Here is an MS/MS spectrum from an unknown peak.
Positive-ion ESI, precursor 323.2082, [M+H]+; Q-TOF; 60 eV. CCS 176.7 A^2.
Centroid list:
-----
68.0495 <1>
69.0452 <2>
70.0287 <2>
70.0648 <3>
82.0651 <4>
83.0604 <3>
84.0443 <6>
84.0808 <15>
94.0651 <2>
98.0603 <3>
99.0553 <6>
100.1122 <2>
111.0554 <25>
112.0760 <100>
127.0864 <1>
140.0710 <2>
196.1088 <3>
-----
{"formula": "C16H26N4O3", "smiles": "Cc1nnc(C2CN(CC(=O)N3CCC(C)CC3)CC(C)O2)o1"}
